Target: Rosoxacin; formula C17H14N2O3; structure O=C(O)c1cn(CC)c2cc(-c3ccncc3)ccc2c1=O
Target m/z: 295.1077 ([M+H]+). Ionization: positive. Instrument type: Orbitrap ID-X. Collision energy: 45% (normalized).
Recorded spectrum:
181.0762 42
194.0838 759 C13H10N2+
209.1077 43 C14H13N2+
221.0713 72 C14H9N2O+
222.0790 907 C14H10N2O+
223.0868 244 C14H11N2O+
249.0663 64 C15H9N2O2+
249.1023 65 C16H13N2O+
251.1181 999 C16H15N2O+
267.0769 178 C15H11N2O3+
277.0978 267 C17H13N2O2+
295.1083 610 C17H15N2O3+
